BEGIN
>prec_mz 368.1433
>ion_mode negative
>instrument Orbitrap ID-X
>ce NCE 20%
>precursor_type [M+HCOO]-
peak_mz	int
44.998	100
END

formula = C16H19F2N3O2
smiles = O=C1CCCC(C(=O)N2CCN(c3cccc(F)c3F)CC2)N1
